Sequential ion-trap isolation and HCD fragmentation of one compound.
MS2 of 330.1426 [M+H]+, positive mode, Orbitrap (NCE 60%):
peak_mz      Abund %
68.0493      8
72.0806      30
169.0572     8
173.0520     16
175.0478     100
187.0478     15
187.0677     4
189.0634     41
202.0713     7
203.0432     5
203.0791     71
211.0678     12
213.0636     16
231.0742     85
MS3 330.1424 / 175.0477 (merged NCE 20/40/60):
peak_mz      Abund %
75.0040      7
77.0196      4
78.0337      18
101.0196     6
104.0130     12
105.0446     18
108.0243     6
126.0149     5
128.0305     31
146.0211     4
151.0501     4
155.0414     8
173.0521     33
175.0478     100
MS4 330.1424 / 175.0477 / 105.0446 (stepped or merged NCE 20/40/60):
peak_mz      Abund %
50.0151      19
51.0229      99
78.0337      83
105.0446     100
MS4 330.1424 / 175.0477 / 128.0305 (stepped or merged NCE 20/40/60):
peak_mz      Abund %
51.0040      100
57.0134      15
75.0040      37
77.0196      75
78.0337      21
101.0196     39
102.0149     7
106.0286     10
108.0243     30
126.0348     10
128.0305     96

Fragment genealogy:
C15H19F3N3O2+, minus C8H13NO2 gives C7H6F3N2+, minus CHF3 gives C6H5N2+
C15H19F3N3O2+, minus C8H13NO2 gives C7H6F3N2+, minus CH2FN gives C6H4F2N+
- Neutral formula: C15H18F3N3O2
- Proposed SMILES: O=C(C1CN(c2cccc(C(F)(F)F)n2)CCO1)N1CCCC1
